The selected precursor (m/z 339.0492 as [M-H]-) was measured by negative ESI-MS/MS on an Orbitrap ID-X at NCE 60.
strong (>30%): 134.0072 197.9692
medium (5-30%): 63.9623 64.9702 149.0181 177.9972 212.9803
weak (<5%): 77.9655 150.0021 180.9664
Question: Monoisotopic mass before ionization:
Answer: 340.0551
Question: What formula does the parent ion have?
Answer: C14H15N2O4S2-
Question: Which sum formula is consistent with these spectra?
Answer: C14H16N2O4S2
Question: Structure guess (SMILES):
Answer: c1c(S(=O)(=O)N2CCC(C(=O)O)C2CC)cnc2ccsc12
Question: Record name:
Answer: 2-ethyl-1-{thieno[3,2-b]pyridine-6-sulfonyl}pyrrolidine-3-carboxylic acid
